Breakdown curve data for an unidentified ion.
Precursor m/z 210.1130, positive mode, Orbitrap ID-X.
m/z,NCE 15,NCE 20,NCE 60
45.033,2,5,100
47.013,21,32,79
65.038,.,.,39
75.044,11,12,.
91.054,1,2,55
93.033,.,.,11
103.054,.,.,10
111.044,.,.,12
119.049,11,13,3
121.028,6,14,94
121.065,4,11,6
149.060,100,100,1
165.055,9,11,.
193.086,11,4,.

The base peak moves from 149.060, C9H9O2+, at the lowest energy to 45.033, C2H5O+, at the highest.
ADDUCT: [M+H]+
FRAGMENTS: 193.086 C11H13O3+; 165.055 C9H9O3+; 149.060 C9H9O2+; 121.065 C8H9O+; 121.028 C7H5O2+; 119.049 C8H7O+; 103.054 C8H7+; 93.033 C6H5O+
FORMULA: C11H15NO3
NAME: Etosalamide
SMILES: CCOCCOc1ccccc1C(N)=O
